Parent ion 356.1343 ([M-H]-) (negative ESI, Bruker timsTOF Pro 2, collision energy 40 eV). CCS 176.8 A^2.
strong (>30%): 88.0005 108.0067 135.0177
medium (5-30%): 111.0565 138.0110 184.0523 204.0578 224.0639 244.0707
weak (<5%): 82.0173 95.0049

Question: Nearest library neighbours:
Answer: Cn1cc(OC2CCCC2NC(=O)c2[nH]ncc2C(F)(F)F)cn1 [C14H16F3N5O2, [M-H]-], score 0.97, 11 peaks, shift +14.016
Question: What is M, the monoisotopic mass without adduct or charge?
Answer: 357.1413
Question: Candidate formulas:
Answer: C15H18F3N5O2 (+0.9 ppm), C15H26F3NOS2 (+2.2 ppm), C9H20F5N5O4 (-5.5 ppm); 64 CHNOPSFCl formulas within 10 ppm
Question: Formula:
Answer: C15H18F3N5O2
Question: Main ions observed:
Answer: 204.0578 C10H7FN3O-; 138.0110 C5HFN3O-; 135.0177 C4H2F3N2-
Question: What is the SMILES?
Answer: N(C(=O)c1[nH]ncc1C(F)(F)F)C1CCCC1Oc1cnn(CC)c1
Question: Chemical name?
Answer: N-[(1S,2R)-2-[(1-ethyl-1H-pyrazol-4-yl)oxy]cyclopentyl]-4-(trifluoromethyl)-1H-pyrazole-5-carboxamide
